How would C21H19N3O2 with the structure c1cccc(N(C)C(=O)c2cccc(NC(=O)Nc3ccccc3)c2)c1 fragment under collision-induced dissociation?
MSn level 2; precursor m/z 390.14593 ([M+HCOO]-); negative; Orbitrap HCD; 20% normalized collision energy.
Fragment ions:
**Intense, >30%** 225.10231
**Moderate, 5-30%** 344.13968 / 92.04999
